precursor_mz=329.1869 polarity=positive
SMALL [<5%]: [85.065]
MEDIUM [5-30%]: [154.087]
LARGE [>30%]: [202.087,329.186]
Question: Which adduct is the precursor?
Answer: [M+H]+
Question: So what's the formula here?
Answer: C19H24N2O3
Question: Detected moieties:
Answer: amide, methoxy, benzene ring, indole, morpholine
Question: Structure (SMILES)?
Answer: COCCn1cc(C(=O)N2CCOC3CCCC32)c2ccccc21
Question: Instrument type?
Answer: Bruker timsTOF Pro 2
Question: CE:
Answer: 20 eV
Question: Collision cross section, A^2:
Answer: 178.2
